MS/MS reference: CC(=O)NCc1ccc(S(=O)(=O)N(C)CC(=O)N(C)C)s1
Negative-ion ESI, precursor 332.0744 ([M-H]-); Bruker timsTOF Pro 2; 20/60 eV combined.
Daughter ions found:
179.0483:100[C5H11N2O3S-] 261.0378:43[C9H13N2O3S2-] 152.0168:43[C7H6NOS-] 152.0198:19 92.9804:13[C5HS-] 261.0326:11 64.9707:4[HO2S-]
Collision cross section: 169.9
